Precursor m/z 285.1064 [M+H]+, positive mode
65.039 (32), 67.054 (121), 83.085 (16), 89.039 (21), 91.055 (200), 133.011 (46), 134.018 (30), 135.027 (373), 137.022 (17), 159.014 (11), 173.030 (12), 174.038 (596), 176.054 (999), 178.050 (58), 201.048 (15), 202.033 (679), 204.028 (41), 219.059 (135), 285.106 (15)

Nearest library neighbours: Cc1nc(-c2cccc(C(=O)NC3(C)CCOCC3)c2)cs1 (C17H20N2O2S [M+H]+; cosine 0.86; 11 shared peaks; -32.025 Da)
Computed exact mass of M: 284.0983
Which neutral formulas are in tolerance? C16H16N2OS (+2.8 ppm), C14H21O2PS (-3.0 ppm), C21H13F (-3.5 ppm), C9H13FN8S (+8.2 ppm); 31 CHNOPSFCl formulas within 10 ppm
What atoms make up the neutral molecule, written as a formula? C16H16N2OS
Functional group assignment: amide, benzene ring, thiazole
Structural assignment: Cc1nc(-c2ccc(C(=O)NC3CC=CC3)cc2)cs1
What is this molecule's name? N-(cyclopent-3-en-1-yl)-4-(2-methyl-1,3-thiazol-4-yl)benzamide
Instrument: Bruker timsTOF Pro 2
Which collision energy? 40 eV
Collision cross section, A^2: 172.3
